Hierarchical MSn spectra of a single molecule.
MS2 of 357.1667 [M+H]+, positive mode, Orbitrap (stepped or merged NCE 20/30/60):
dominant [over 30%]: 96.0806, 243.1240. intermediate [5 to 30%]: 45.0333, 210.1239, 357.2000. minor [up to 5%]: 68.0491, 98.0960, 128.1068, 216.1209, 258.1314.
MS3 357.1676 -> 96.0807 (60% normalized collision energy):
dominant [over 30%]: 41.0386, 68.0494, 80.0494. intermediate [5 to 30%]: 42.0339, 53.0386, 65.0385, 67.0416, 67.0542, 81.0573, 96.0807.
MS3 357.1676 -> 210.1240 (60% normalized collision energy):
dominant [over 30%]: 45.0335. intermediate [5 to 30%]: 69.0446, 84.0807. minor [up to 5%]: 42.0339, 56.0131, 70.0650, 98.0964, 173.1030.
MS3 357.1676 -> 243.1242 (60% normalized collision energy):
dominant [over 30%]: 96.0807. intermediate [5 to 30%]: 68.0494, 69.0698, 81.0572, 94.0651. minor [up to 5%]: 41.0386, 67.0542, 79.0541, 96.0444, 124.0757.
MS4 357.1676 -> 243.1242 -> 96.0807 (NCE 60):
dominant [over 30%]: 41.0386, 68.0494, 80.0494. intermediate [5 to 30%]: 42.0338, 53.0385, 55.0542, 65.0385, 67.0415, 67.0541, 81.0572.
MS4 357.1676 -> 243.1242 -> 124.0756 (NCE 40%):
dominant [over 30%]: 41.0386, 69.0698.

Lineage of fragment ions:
C17H21N6O3+ -(C11H11N5O3)-> C6H10N+
C17H21N6O3+ -(C7H5N3O)-> C10H16N3O2+
C17H21N6O3+ -(C4H6N2O2)-> C13H15N4O+ -(C7H5N3O)-> C6H10N+
FORMULA	C17H20N6O3
NAME	2-[5-({2-[3-(METHOXYMETHYL)-1,2,4-OXADIAZOL-5-YL]PIPERIDIN-1-YL}METHYL)-1,2,4-OXADIAZOL-3-YL]PYRIDINE
SMILES	COCc1noc(C2CCCCN2Cc2nc(-c3ccccn3)no2)n1
